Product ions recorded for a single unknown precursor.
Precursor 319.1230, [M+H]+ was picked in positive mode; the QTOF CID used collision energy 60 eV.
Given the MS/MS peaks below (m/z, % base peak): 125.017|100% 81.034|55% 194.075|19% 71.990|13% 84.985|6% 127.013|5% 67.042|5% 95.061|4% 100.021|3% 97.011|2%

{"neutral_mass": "318.1150", "precursor_ion": "C15H19N4O2S+", "fragments": "194.075 C9H12N3S+; 125.017 C5H5N2S+; 81.034 C5H5O+", "formula": "C15H18N4O2S", "rdbe": "9", "groups": "amide, aniline nitrogen, pyrrolidine, furan", "smiles": "O=C(NCc1ccco1)C1CCCN1c1nnc(C2CC2)s1", "name": "1-(5-cyclopropyl-1,3,4-thiadiazol-2-yl)-N-[(furan-2-yl)methyl]pyrrolidine-2-carboxamide"}
